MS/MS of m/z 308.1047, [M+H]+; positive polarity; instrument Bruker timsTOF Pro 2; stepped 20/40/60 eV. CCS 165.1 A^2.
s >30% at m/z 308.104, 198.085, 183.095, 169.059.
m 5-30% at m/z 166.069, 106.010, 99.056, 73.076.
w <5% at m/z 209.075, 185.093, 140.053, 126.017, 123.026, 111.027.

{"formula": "C12H16F3N3OS", "groups": "tertiary amine; urea; thiophene; trifluoromethyl", "smiles": "FC(F)(F)CNC(=O)NCCN1CCc2sccc2C1"}
